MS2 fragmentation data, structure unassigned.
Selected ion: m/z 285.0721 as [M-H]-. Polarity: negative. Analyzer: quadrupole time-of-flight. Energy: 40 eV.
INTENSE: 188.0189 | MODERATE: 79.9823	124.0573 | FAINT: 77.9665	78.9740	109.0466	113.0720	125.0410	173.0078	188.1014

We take [M-H]-, so the intact neutral weighs 285.0721 + 1.0073 = 286.0794 Da.
My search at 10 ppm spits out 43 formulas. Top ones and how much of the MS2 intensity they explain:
C9H16F2N2O4S -1.8 ppm, 99%
C12H15FN2O3S +2.2 ppm, 99%
C7H16ClFN6OS +5.2 ppm, 99%
Tie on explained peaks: C12H15FN2O3S vs C9H16F2N2O4S. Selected C12H15FN2O3S at +2.2 ppm, RDBE 6.
Here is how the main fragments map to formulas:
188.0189 C7H7FNO2S-, loss of C5H7NO
109.0466 C7H6F-, loss of C5H8N2O3S
79.9823 H2NO2S-, loss of C12H12FNO
Formula C12H15FN2O3S - structure Cc1cc(S(=O)(=O)NC2CCC(=O)NC2)ccc1F.
